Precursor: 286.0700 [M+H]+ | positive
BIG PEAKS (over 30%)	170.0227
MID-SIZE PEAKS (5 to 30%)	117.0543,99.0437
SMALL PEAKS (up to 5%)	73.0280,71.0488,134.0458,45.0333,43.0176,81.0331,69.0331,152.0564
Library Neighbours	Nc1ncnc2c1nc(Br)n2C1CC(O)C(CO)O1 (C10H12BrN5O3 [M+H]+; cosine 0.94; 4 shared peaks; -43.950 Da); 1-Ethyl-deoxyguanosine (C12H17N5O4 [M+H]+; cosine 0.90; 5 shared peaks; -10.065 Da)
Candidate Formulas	C10H12ClN5O3 (-0.5 ppm), C16H12FNOS (+1.3 ppm), C7H12F5NO5 (-2.9 ppm), C15H11NO5 (-3.5 ppm), C8H16NO8P (+4.8 ppm); 17 CHNOPSFCl formulas within 5 ppm
Formula	C10H12ClN5O3
Smiles	n1cn(C2CC(O)C(CO)O2)c2nc(Cl)nc(N)c12
Name	Cladribine
Instrument	Orbitrap ID-X
Collision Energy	30% (normalized)
